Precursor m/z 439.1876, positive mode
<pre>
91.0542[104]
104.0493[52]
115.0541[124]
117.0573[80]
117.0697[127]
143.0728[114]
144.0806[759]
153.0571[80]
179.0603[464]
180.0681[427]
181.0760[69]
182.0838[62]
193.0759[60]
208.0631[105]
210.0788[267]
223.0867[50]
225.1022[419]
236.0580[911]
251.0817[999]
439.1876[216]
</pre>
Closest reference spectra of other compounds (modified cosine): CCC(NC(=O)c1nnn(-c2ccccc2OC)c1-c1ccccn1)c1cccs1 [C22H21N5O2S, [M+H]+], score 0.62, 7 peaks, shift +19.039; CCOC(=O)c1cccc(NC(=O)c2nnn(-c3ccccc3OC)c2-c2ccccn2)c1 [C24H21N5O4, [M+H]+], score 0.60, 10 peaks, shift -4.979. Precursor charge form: [M+H]+. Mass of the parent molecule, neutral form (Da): 438.1804. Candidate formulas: C25H22N6O2 (-0.2 ppm), C11H25F3N8O7 (+1.1 ppm), C19H33Cl2FN4S (+3.7 ppm); 98 CHNOPSFCl formulas within 5 ppm. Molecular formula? C25H22N6O2. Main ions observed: 144.0806 C10H10N+; 143.0728 C10H9N+; 115.0541 C9H7+. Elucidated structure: COc1ccccc1-n1nnc(C(=O)NCCc2c[nH]c3ccccc23)c1-c1ccccn1. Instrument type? Orbitrap ID-X, MSn scans merged into one pseudo-MS2. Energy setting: merged NCE 20/30/40/60.
